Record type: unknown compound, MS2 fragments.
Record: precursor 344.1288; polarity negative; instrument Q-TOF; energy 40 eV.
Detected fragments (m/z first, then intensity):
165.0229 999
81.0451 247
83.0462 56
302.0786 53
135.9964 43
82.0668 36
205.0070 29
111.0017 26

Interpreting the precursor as [M-H]- gives M = 344.1288 + 1.0073, i.e. 345.1361 Da.
Elemental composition C17H20ClN5O (+1.3 ppm, RDBE 10), picked from 65 formulas within 10 ppm.
Fragments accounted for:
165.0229 C8H6ClN2-, loss of C9H13N3O
135.9964 C7H3ClN-, loss of C10H16N4O
81.0451 C4H5N2-, loss of C13H14ClN3O
Everything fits N-[(5-chloro-1-methyl-1H-1,3-benzodiazol-2-yl)methyl]-5-methyl-1-(propan-2-yl)-1H-pyrazole-3-carboxamide, C17H20ClN5O, SMILES Cc1cc(C(=O)NCc2nc3cc(Cl)ccc3n2C)nn1C(C)C.
